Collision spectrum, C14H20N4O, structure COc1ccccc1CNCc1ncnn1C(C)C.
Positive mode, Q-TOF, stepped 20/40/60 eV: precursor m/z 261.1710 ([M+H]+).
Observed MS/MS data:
peaks <- data.frame(MZ = c(65.0391, 91.0546, 93.0704, 121.0652, 261.1718),
  relInt = c(0.03, 0.95, 0.07, 1.00, 0.03),
  annotation = c("C5H5+", "C7H7+", "C7H9+", "C8H9O+", "C14H21N4O+"))
Ion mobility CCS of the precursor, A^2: 161.2
